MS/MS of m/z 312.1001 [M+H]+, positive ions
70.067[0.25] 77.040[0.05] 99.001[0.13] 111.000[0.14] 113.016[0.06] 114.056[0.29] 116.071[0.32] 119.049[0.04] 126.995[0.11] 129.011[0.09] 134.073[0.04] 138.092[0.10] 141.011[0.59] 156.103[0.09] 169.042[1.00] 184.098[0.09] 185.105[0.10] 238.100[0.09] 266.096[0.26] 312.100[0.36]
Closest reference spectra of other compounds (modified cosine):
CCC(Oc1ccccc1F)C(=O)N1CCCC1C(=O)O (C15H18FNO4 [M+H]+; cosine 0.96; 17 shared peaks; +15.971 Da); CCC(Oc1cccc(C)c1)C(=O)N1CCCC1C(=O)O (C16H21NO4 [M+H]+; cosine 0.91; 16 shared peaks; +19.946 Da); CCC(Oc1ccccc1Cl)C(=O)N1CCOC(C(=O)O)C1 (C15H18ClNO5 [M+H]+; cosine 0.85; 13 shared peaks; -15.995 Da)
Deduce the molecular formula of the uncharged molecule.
C15H18ClNO4
Molecular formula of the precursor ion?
C15H19ClNO4+
Annotated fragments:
266.096 C14H17ClNO2+, 169.042 C9H10ClO+, 141.011 C7H6ClO+, 116.071 C5H10NO2+, 114.056 C5H8NO2+
Are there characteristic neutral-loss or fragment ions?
70.067 = pyrrolinium (proline/pyrrolidine immonium)
Write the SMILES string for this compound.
CCC(Oc1ccccc1Cl)C(=O)N1CCCC1C(=O)O
Which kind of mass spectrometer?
Bruker timsTOF Pro 2
Which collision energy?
stepped 20/40/60 eV
Collision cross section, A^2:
166.3
